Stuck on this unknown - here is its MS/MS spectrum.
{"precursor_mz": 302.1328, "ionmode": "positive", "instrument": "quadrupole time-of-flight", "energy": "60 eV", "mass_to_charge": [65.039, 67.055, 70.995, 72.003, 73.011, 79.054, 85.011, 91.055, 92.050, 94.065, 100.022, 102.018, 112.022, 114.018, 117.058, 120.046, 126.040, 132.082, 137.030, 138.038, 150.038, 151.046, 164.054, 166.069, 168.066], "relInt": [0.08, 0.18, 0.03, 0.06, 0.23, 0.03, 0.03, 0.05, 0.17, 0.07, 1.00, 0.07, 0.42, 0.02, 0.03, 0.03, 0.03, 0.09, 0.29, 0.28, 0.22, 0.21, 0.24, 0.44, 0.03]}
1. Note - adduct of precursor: [M+H]+
2. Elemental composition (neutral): C16H19N3OS
3. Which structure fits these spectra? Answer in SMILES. Cc1cncc(C(=O)NC2(c3nc(C)cs3)CCCC2)c1
